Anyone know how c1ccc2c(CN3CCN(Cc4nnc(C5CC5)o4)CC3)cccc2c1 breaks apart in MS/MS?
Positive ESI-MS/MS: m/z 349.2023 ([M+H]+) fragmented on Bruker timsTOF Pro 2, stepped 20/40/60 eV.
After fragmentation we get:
97.076:32 99.092:84 115.055:99 141.070:999 239.155:230 349.203:182
CCS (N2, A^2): 184.0
